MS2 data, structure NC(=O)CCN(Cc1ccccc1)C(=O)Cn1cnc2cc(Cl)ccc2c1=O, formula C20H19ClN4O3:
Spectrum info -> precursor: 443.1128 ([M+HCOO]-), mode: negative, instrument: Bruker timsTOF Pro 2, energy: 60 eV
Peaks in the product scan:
High [over 30%]: 179.001 [C8H4ClN2O-]	193.017 [C9H6ClN2O-]
Mid [5 to 30%]: 143.026 [C8H3N2O-]	165.022 [C8H6ClN2-]
Low [up to 5%]: 135.997	138.012	166.007
